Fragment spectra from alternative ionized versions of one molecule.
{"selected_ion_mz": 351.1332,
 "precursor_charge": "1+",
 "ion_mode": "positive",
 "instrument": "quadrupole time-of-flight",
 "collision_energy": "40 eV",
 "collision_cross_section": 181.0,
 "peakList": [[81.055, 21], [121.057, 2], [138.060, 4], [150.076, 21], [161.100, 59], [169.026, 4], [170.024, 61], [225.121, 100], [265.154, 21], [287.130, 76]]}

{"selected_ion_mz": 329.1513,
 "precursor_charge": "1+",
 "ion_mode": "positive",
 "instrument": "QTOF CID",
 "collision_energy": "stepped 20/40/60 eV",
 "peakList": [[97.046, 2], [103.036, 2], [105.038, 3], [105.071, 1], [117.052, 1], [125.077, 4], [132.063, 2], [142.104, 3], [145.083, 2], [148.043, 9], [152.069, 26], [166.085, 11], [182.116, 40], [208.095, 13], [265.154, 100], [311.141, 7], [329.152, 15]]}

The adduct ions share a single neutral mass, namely 328.1440 from 351.1332 as [M+Na]+; 328.1440 from 329.1513 as [M+H]+.
Formula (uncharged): C13H23F3N2O2S. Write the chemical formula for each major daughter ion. from the [M+H]+ precursor, 265.154 C12H23F2N2S+, 208.095 C9H13F3NO+, 182.116 C8H15F3N+, 166.085 C7H11F3N+, 152.069 C6H9F3N+. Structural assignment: CC(CS(C)=O)NC(=O)N1CCC(C(F)(F)F)C(C)(C)C1.
